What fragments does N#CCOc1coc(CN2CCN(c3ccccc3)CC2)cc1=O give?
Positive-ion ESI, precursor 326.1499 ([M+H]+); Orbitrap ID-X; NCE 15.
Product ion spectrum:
<5%: 159.0915 [C10H11N2+]; 162.1149 [C10H14N2+]. 5-30%: 286.1310 [C16H18N2O3+]; 160.0993 [C10H12N2+]. >30%: 326.1495 [C18H20N3O3+].
